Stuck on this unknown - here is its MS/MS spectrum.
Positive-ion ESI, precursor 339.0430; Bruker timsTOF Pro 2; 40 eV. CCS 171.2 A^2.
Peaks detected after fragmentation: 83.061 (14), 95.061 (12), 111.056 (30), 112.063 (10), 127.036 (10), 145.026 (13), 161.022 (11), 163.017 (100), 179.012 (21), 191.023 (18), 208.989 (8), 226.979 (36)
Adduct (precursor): [M+H]+. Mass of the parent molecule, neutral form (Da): 338.0348. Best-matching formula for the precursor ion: C12H11F4N2O3S+. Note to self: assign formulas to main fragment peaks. 226.979 C7H3F4O2S+, 145.026 C7H4F3+, 127.036 C7H5F2+, 112.063 C5H8N2O+, 111.056 C5H7N2O+, 83.061 C4H7N2+. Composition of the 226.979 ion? C7H3F4O2S+. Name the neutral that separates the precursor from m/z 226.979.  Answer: C5H8N2O. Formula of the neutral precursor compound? C12H10F4N2O3S. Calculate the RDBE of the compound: 7. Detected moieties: sulfonamide, benzene ring, trifluoromethyl, aryl fluoride. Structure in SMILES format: O=S(=O)(NCCc1cnoc1)c1cc(C(F)(F)F)ccc1F.
